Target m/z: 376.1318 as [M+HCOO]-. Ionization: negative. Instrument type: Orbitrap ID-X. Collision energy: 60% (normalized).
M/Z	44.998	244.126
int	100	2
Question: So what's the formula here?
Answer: C17H18FN3O3
Question: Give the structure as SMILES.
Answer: CC(=O)N1CCN(C(=O)Cc2cc(-c3ccc(F)cc3)on2)CC1
